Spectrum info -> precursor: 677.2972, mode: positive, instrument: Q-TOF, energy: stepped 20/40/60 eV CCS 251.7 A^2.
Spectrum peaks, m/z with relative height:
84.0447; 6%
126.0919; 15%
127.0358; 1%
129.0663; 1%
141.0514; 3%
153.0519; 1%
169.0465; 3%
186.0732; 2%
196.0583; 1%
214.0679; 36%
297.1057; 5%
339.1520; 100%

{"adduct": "[2M+H]+", "neutral_mass": "338.1442", "formula": "C17H20F2N2O3", "precursor_ion": "C34H41F4N4O6+", "fragments": "339.1520 C17H21F2N2O3+, 214.0679 C10H10F2NO2+, 126.0919 C7H12NO+", "rdbe": "8", "smiles": "CC(C)N1C(=O)CCC1C(=O)NC1(c2c(F)cccc2F)COC1"}
